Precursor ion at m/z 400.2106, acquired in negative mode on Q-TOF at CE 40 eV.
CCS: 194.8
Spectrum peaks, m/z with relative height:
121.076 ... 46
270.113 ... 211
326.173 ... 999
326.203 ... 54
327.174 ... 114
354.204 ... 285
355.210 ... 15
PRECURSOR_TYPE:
[M+HCOO]-
What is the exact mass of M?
355.2121
So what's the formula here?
C18H25N7O
Major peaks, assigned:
354.204 C18H24N7O-; 326.173 C16H20N7O-; 121.076 C7H9N2-
Please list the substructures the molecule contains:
amide; imidazole
Annotation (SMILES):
n1ccn(CC2CC2)c1C1N(C(=O)c2nc3n(n2)CCCN3)CC1(C)C
